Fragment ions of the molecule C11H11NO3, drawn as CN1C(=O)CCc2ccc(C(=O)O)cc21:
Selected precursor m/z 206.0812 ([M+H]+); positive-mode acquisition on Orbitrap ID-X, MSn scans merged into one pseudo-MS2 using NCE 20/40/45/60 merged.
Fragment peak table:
S above 30% of base peak:
164.0706, 206.0811
M 5-30%:
91.0542, 107.0491, 95.0491, 77.0385, 118.0650, 163.0628, 79.0541, 105.0333
